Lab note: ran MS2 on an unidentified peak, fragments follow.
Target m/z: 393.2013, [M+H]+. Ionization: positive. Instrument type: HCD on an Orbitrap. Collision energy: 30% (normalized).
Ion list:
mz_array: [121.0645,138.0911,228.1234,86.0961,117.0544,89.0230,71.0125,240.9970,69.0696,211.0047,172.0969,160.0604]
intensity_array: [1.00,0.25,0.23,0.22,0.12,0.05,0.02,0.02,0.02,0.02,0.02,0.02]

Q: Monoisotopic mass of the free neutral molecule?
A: 392.1947
Q: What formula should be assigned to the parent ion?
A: C20H29N2O6+
Q: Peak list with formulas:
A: 228.1234 C11H18NO4+, 138.0911 C8H12NO+, 121.0645 C8H9O+, 117.0544 C5H9O3+, 86.0961 C5H12N+
Q: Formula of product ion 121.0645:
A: C8H9O+
Q: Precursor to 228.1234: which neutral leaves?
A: C9H11NO2
Q: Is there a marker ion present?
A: 86.0961 = leucine/isoleucine immonium
Q: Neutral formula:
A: C20H28N2O6
Q: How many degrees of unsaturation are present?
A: 8
Q: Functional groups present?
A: ester, amide, phenol, benzene ring, epoxide
Q: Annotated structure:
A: CCOC(=O)C1OC1C(=O)NC(CC(C)C)C(=O)NCCc1ccc(O)cc1
Q: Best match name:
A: JPM-OEt
